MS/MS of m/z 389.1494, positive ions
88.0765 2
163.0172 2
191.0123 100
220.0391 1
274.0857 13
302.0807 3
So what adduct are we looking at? [M+H]+. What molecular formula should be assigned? C18H20F4N2O3. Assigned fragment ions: 302.0807 C14H12F4NO2+. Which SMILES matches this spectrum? O=C(c1ccc(F)c(C(F)(F)F)c1)N1CCCC(C(=O)N2CCOCC2)C1. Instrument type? Bruker timsTOF Pro 2. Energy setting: 40 eV. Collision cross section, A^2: 188.4.
